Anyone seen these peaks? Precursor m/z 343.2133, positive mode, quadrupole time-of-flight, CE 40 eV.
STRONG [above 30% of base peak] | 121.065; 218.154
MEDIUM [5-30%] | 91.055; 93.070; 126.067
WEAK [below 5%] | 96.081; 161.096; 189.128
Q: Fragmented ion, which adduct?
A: [M+H]+
Q: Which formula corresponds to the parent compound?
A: C19H26N4O2
Q: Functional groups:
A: methoxy; tertiary amine; benzene ring; piperidine
Q: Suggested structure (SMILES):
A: C1Cn2c(nnc2CN2CC(C)CCC2c2ccccc2OC)CO1
